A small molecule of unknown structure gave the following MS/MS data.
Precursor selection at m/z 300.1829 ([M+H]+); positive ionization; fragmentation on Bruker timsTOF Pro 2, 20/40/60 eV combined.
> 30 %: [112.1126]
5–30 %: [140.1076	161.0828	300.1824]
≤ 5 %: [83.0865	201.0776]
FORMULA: C16H21N5O
SMILES: CC1CCC(C)N1CC(=O)Nc1c[nH]nc1-c1ccccn1
